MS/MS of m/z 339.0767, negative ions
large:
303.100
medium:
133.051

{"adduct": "[M-H]-", "formula": "C16H13ClN6O", "fragments": "303.100 C16H11N6O-; 133.051 C6H5N4-", "instrument": "Orbitrap ID-X", "collision_energy": "NCE 20"}
